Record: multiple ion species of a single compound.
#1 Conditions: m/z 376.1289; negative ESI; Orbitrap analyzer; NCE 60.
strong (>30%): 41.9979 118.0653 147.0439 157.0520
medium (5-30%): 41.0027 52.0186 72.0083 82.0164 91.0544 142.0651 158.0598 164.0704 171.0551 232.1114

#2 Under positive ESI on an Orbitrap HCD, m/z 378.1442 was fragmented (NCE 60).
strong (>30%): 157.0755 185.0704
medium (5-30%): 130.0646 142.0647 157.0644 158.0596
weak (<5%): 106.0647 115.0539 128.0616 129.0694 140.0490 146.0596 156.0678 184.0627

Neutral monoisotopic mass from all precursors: 377.1362 from 376.1289 as [M-H]-, 377.1369 from 378.1442 as [M+H]+.
Formula	C21H19N3O4
Fragments	from the [M+H]+ precursor, 185.0704 C11H9N2O+; 158.0596 C10H8NO+; 157.0755 C10H9N2+; 142.0647 C10H8N+; 130.0646 C9H8N+
Smiles	O=C(Cn1nc(-c2ccccc2)ccc1=O)NC(Cc1ccccc1)C(=O)O
